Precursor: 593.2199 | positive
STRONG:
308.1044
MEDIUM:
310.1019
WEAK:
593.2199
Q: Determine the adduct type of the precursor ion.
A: [2M+Na]+
Q: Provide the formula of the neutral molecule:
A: C12H19N3O3S
Q: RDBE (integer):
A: 5
Q: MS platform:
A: Bruker timsTOF Pro 2
Q: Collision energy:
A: 20 eV
Q: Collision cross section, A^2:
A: 242.2
